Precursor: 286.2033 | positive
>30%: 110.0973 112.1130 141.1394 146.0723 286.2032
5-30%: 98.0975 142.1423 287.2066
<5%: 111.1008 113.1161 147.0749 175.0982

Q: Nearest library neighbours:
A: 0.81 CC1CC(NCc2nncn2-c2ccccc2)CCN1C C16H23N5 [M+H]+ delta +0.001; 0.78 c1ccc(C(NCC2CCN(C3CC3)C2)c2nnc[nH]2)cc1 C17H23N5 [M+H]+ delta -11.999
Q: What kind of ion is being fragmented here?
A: [M+H]+
Q: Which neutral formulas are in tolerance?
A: C16H23N5 (+2.4 ppm), C10H25F2N5O2 (-5.6 ppm), C15H27NO4 (+7.1 ppm); 6 CHNOPSFCl formulas within 10 ppm
Q: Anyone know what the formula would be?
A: C16H23N5
Q: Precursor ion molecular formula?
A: C16H24N5+
Q: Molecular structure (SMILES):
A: CC1CCNCCC1NCc1nncn1-c1ccccc1
Q: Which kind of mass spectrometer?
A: Bruker timsTOF Pro 2
Q: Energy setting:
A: 20 eV
Q: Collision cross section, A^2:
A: 171.3
